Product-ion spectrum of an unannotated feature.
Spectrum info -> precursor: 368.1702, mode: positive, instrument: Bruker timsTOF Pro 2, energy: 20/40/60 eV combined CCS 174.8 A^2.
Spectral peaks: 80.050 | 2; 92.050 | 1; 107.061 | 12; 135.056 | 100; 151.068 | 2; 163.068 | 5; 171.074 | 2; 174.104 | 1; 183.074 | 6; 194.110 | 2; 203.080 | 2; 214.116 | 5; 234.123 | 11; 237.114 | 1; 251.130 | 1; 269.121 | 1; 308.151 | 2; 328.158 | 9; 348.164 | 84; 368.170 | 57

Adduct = [M+H]+
Neutral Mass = 367.1620
Precursor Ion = C17H21F3N5O+
Fragments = 348.164 C17H20F2N5O+; 328.158 C17H19FN5O+; 234.123 C10H15F3N3+; 214.116 C10H14F2N3+; 135.056 C7H7N2O+
Neutral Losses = FH (hydrogen fluoride) to 348.164
Formula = C17H20F3N5O
Rdbe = 9
Groups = urea; pyridine; imidazole; trifluoromethyl
Smiles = C(C1CCc2nc(C(F)(F)F)cn2C1)N(C)C(=O)Nc1cnccc1C
Name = 3-methyl-1-(4-methylpyridin-3-yl)-3-{[2-(trifluoromethyl)-5H,6H,7H,8H-imidazo[1,2-a]pyridin-6-yl]methyl}urea
